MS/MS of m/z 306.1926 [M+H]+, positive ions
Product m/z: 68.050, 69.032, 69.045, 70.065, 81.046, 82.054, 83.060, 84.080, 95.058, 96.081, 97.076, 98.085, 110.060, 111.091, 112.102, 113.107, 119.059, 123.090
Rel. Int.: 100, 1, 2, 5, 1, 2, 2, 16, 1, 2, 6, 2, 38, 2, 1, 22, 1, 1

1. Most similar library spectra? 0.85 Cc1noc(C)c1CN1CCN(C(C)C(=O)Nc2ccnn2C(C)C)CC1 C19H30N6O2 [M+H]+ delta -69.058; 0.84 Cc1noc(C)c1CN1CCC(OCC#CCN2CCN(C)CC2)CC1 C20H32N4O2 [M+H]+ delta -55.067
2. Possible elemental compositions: C15H23N5O2 (+0.5 ppm), C15H31NOS2 (+2.0 ppm), C13H28N3O3P (-4.9 ppm); 10 CHNOPSFCl formulas within 10 ppm
3. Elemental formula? C15H23N5O2
4. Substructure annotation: tertiary amine, piperazine
5. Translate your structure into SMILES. Cc1nnc(C(C)N2CCN(Cc3c(C)noc3C)CC2)o1
6. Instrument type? Bruker timsTOF Pro 2
7. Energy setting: 60 eV
8. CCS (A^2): 171.5
